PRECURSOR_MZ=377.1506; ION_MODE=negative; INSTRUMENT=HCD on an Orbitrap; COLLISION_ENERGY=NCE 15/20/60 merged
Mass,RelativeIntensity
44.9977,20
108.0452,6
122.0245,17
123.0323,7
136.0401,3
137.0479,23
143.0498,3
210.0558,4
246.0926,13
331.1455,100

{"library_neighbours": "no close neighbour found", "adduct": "[M+HCOO]-", "formula": "C18H21FN2O3", "neutral_losses": "CH2O2 (formic acid from the adduct) to 331.1455", "smiles": "Cc1cc(=O)c(OCc2ccccc2F)cn1CC(=O)NC(C)C"}
